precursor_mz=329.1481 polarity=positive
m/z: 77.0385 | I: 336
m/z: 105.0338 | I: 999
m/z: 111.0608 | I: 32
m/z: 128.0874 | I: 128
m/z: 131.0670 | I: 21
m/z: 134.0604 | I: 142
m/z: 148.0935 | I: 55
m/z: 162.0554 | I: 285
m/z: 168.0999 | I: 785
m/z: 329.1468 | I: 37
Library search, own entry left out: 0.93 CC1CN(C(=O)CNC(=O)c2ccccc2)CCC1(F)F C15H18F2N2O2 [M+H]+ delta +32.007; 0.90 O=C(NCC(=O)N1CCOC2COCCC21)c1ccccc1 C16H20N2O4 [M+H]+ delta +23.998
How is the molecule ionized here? [M+H]+
Which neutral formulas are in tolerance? C19H21FN2S (-0.4 ppm), C12H25ClN2O6 (+2.2 ppm), C16H19F3N2O2 (+2.9 ppm), C11H26ClN4O3P (-7.0 ppm); 50 CHNOPSFCl formulas within 10 ppm
Determine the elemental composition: C16H19F3N2O2
For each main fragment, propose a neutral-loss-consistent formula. 168.0999 C7H13F3N+, 105.0338 C7H5O+, 77.0385 C6H5+
Key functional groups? amide; benzene ring; pyrrolidine; trifluoromethyl
Report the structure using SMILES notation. C(F)(F)(F)C1CCN(C(=O)CNC(=O)c2ccccc2)C1(C)C
Instrument: Bruker timsTOF Pro 2
Which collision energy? 20/40/60 eV combined
Collision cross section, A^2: 173.6
